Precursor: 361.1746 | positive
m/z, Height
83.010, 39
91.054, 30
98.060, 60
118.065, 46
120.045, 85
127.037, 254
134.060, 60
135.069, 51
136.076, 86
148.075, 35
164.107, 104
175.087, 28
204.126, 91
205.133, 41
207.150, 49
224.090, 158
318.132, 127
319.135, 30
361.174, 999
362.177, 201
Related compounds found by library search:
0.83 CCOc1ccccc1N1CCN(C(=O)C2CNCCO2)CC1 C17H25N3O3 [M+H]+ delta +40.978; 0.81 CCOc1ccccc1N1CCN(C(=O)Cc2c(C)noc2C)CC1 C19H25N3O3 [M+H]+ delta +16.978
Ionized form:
[M+H]+
Candidate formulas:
C14H25ClN6O3 (-1.0 ppm), C11H28N4O7S (-1.5 ppm), C19H27ClF2O2 (+1.6 ppm), C17H23F3N2O3 (+3.5 ppm), C23H24N2S (+3.6 ppm); 68 CHNOPSFCl formulas within 10 ppm
Candidate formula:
C17H23F3N2O3
What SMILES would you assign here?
CCOc1ccccc1N1CCN(C(=O)C(C)OCC(F)(F)F)CC1
MS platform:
Bruker timsTOF Pro 2
CE:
stepped 20/40/60 eV
CCS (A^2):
179.2
